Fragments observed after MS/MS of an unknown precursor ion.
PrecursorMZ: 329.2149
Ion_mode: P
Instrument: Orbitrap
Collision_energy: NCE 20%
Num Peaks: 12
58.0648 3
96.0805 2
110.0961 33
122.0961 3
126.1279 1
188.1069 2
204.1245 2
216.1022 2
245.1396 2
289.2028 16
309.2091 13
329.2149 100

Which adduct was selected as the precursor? [M+H]+. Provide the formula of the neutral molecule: C16H26F2N4O. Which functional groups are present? amide; tertiary amine; piperidine; pyrazole. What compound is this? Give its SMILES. Cc1nn(C(F)F)c(C)c1CC(=O)NCCC1CCN(C)CC1.
